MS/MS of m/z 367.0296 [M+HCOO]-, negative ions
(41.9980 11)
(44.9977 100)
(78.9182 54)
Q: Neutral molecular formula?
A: C14H15BrN2O2
Q: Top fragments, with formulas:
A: 78.9182 Br-, 41.9980 CNO-
Q: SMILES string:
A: Cn1cccc1C(O)CNC(=O)c1ccccc1Br
Q: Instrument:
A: Orbitrap ID-X
Q: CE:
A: NCE 60
